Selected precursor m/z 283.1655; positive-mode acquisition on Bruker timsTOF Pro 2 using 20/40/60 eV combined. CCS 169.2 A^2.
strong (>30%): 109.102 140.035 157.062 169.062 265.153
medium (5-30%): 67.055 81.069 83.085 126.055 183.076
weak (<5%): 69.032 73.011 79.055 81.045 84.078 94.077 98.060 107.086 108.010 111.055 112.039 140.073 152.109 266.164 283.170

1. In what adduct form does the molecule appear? [M+H]+
2. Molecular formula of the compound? C14H22N2O4
3. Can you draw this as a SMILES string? COCc1cc(C(=O)NCC(O)C2CCCCC2)no1
4. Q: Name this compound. N-(2-cyclohexyl-2-hydroxyethyl)-5-(methoxymethyl)-1,2-oxazole-3-carboxamide
